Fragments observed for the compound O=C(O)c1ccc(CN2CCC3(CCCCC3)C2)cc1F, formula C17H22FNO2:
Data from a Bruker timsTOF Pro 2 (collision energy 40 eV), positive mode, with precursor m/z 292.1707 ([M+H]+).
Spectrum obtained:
(77.0386; 2); (105.0337; 2); (125.0400; 40); (138.1283; 18); (140.1439; 2); (153.0353; 100); (182.0620; 7); (292.1723; 15)
